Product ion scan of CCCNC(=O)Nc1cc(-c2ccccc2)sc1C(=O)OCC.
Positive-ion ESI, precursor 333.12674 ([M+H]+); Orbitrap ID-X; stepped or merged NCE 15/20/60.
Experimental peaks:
strong (>30%): 202.03213
medium (5-30%): 130.06495 248.07413
weak (<5%): 147.02611
